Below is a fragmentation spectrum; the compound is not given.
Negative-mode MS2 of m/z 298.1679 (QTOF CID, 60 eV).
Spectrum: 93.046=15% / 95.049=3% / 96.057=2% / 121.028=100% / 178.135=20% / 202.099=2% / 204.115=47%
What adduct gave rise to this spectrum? [M-H]-. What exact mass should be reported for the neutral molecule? 299.1746. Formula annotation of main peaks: 204.115 C11H14N3O-, 178.135 C10H16N3-, 121.028 C5H3N3O-, 93.046 C5H5N2-. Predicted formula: C16H21N5O. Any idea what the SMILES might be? O=C(Nc1cccnc1)Nc1cc(CC2CCCCC2)n[nH]1. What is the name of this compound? 3-[3-(cyclohexylmethyl)-1H-pyrazol-5-yl]-1-(pyridin-3-yl)urea.
